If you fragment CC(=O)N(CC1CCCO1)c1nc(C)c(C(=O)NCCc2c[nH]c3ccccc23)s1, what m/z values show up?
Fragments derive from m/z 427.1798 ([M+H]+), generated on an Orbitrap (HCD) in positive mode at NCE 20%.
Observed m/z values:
+++ (> 30 %)	225.069 [C10H13N2O2S+] 267.079 [C12H15N2O3S+]
++ (5–30 %)	130.065 [C9H8N+] 131.068 385.169 [C20H25N4O2S+] 427.180 [C22H27N4O3S+]
+ (≤ 5 %)	270.072
